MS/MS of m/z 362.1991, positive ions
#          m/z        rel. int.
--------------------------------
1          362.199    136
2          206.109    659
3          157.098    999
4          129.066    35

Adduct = [M+H]+
Formula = C18H24FN5O2
Fragments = 206.109 C11H13FN3+; 157.098 C7H13N2O2+; 129.066 C5H9N2O2+
Groups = secondary amine; aniline nitrogen; nitrile; urea; benzene ring; piperazine; aryl fluoride
Smiles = N#Cc1c(F)cccc1N1CCN(C(=O)NCC2CNCCCO2)CC1
Instrument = Bruker timsTOF Pro 2
Collision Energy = 20 eV
Ccs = 179.3
